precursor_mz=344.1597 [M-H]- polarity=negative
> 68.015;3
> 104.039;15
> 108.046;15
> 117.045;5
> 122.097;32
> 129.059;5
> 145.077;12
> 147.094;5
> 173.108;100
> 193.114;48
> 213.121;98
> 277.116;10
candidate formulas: C16H22F3N3O2 (+1.6 ppm), C13H24ClN7O2 (-3.0 ppm), C10H25ClFN7O3 (-6.3 ppm), C16H28ClN3OS (+8.2 ppm), C14H21F6N3 (+8.7 ppm); 46 CHNOPSFCl formulas within 10 ppm
formula: C16H22F3N3O2
fragments: 173.108 C11H13N2-, 145.077 C9H9N2-, 122.097 C8H12N-, 117.045 C7H5N2-, 108.046 C6H6NO-
smiles: O=C(NCCC1CCN(CC(F)(F)F)CC1)c1conc1C1CC1
instrument: Bruker timsTOF Pro 2
collision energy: 40 eV
ccs: 183.0
